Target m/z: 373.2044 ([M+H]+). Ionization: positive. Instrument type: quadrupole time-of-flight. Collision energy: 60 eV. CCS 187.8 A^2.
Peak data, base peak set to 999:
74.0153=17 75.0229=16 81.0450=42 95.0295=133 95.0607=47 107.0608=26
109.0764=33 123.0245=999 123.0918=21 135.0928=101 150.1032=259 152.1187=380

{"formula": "C20H25FN4O2", "smiles": "CC(C)C(NC(=O)c1ccccc1F)C(=O)N1CCC(c2ccn[nH]2)CC1", "name": "2-fluoro-N-{3-methyl-1-oxo-1-[4-(1H-pyrazol-5-yl)piperidin-1-yl]butan-2-yl}benzamide"}
